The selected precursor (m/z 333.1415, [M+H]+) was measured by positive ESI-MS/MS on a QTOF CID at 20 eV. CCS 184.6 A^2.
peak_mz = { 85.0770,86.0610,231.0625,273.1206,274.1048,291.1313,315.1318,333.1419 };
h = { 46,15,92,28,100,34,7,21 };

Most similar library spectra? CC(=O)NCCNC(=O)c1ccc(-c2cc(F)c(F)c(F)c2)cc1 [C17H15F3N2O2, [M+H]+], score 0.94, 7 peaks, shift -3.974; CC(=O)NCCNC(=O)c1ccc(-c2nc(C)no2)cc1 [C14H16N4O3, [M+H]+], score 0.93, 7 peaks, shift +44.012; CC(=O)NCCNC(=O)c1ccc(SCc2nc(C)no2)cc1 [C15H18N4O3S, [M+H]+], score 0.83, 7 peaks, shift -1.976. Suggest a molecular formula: C18H18F2N2O2. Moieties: amide; benzene ring; aryl fluoride. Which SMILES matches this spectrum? O=C(NCCNC(C)=O)c1ccc(-c2ccc(F)cc2C)c(F)c1. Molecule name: N-[2-({2,4'-difluoro-2'-methyl-[1,1'-biphenyl]-4-yl}formamido)ethyl]acetamide.
